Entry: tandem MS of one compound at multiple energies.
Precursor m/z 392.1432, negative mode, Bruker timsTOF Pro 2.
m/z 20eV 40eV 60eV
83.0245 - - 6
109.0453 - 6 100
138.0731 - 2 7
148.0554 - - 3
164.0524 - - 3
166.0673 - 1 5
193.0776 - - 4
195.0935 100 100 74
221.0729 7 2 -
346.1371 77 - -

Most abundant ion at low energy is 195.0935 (C10H12FN2O-); at high energy it is 109.0453 (C7H6F-).
adduct	[M+HCOO]-
fragments	346.1371 C18H18F2N3O2-; 195.0935 C10H12FN2O-; 109.0453 C7H6F-
formula	C18H19F2N3O2
name	N-[(4-fluoro-3-methylphenyl)methyl]-2-({[(4-fluorophenyl)methyl]carbamoyl}amino)acetamide
smiles	Cc1cc(CNC(=O)CNC(=O)NCc2ccc(F)cc2)ccc1F
